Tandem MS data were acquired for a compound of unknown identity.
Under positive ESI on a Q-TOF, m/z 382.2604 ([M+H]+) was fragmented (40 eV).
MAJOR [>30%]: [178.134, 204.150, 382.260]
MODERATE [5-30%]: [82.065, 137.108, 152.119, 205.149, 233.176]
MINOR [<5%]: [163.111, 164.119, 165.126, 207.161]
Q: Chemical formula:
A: C22H31N5O
Q: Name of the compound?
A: N-(2-ethylphenyl)-2-{4-[6-methyl-2-(propan-2-yl)pyrimidin-4-yl]piperazin-1-yl}acetamide
Q: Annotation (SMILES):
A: CCc1ccccc1NC(=O)CN1CCN(c2cc(C)nc(C(C)C)n2)CC1
